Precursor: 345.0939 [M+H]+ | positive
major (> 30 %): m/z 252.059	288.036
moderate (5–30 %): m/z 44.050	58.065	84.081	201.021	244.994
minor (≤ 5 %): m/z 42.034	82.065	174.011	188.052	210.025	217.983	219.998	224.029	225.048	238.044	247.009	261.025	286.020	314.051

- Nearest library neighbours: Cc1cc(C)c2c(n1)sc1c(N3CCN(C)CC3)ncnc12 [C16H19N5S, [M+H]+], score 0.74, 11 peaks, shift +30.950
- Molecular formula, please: C17H17ClN4S
- Major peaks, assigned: 288.036 C14H11ClN3S+; 252.059 C14H10N3S+; 244.994 C12H6ClN2S+; 58.065 C3H8N+; 44.050 C2H6N+
- Which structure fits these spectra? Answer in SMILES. CN1CCN(c2ncnc3scc(-c4ccccc4Cl)c23)CC1
- Instrument: Orbitrap ID-X
- Which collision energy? NCE 60
